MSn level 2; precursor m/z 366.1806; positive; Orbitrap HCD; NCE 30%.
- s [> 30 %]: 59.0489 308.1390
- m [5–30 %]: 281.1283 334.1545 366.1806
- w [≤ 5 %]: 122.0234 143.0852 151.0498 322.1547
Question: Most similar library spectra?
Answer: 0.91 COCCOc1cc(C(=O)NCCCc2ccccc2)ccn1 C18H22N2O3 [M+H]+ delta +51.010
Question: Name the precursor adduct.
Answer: [M+H]+
Question: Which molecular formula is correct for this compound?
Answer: C21H23N3O3
Question: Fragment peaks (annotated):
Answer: 308.1390 C18H18N3O2+, 281.1283 C17H17N2O2+, 59.0489 C3H7O+
Question: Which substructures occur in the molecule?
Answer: amide; methoxy; nitrile; benzene ring; pyridine; piperidine
Question: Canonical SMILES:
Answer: COCCOc1cc(C(=O)N2CCC(C#N)(c3ccccc3)CC2)ccn1
